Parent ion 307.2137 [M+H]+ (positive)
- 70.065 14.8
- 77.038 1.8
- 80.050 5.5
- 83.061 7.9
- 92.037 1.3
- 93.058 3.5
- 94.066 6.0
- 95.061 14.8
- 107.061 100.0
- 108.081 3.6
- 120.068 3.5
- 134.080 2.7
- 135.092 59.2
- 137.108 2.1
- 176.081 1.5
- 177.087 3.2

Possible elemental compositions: C9H26N10S (+0.5 ppm), C16H26N4O2 (+2.8 ppm), C15H31ClN2O2 (-3.2 ppm), C11H27ClN8 (+5.6 ppm), C13H30N4O2S (-8.2 ppm); 11 CHNOPSFCl formulas within 10 ppm
MolecularFormula: C16H26N4O2
Proposed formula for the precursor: C16H27N4O2+
Write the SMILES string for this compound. CC1CN(C(=O)CN2CCC(c3cnn(C)c3)CC2)CCO1
Which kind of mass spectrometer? Bruker timsTOF Pro 2
Which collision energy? 60 eV
Collision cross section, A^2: 182.1
